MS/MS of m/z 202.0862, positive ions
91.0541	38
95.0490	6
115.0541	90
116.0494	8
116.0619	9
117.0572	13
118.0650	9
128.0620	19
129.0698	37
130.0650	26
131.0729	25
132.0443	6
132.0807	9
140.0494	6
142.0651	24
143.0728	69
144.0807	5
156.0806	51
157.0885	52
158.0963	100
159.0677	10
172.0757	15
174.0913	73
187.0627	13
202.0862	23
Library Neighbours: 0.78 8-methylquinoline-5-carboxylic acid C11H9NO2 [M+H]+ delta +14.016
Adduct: [M+H]+
Candidate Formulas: C12H11NO2 (-0.3 ppm), C4H13ClFN5O (-1.7 ppm), C5H11N7S (-3.7 ppm), C7H12ClN5 (+4.0 ppm), C7H14F3NS (-4.9 ppm)
Formula: C12H11NO2
Fragments: 174.0913 C11H12NO+; 172.0757 C11H10NO+; 158.0963 C11H12N+; 157.0885 C11H11N+; 156.0806 C11H10N+; 143.0728 C10H9N+; 142.0651 C10H8N+; 130.0650 C9H8N+
Smiles: Cc1nc2ccccc2c(C(=O)O)c1C
Instrument: Orbitrap ID-X
Collision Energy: NCE 60
